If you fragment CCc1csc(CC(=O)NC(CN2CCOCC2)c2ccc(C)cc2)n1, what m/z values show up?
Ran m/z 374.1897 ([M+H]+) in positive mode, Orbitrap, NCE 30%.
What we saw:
88.0757	7;
126.0372	2;
134.0963	7;
135.0804	12;
137.1074	5;
153.0480	6;
154.0320	63;
204.1382	100;
221.1648	5;
238.0645	5;
287.1213	32;
374.1886	4
